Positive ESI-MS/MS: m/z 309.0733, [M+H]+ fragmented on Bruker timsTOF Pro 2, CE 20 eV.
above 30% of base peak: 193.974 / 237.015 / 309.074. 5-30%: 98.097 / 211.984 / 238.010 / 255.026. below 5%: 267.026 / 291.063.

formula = C14H16N2O2S2
smiles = CCC1CN(C(=O)c2csc(-c3cccs3)n2)CCO1
